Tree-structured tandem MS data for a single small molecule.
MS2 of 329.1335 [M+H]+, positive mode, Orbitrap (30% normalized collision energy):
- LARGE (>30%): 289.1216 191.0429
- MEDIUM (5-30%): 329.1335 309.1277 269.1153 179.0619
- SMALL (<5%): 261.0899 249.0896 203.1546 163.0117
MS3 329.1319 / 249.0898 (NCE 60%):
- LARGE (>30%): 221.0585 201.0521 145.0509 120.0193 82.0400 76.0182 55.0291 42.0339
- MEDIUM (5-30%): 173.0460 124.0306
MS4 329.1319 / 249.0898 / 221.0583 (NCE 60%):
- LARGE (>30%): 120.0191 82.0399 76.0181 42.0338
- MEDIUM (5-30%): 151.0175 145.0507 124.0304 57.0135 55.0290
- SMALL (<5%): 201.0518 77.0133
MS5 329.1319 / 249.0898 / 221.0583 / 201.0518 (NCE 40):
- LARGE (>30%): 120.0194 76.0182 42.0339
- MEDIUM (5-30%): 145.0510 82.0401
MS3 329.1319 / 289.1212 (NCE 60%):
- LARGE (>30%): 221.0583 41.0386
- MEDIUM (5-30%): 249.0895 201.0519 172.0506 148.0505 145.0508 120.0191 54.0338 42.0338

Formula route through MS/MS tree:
C13H16F3N6O+, minus C3H6F2 gives C10H10FN6O+, minus C2H4 gives C8H6FN6O+, minus FH gives C8H5N6O+
C13H16F3N6O+, minus F2H2 gives C13H14FN6O+
Which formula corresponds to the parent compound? C13H15F3N6O
Predicted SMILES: c1(NC(=O)c2cn(CC)nc2C(F)(F)F)nnc(C)n1C1CC1
State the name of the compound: N-(4-cyclopropyl-5-methyl-4H-1,2,4-triazol-3-yl)-1-ethyl-3-(trifluoromethyl)-1H-pyrazole-4-carboxamide
